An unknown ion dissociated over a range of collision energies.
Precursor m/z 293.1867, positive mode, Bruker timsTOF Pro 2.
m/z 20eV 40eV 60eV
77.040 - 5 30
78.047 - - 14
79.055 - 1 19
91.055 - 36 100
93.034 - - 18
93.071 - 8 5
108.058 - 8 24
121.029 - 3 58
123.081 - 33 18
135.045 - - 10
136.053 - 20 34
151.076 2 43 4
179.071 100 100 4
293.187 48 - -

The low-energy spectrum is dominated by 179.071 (C10H11O3+), the high-energy spectrum by 91.055 (C7H7+).
What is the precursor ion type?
[M+H]+
Candidate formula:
C16H24N2O3
Deduced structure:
CNCC1CCN(C(=O)c2cc(OC)c(C)c(OC)c2)C1
Name:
{[1-(3,5-dimethoxy-4-methylbenzoyl)pyrrolidin-3-yl]methyl}(methyl)amine
